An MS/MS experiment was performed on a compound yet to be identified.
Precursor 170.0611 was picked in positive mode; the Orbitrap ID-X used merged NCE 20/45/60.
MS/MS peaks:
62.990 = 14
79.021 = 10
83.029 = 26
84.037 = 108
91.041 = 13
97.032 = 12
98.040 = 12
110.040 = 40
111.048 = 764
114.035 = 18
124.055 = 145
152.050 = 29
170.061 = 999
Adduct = [M+H]+
Formula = C8H8FNO2
Rdbe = 5
Smiles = O=C(O)CCc1cncc(F)c1
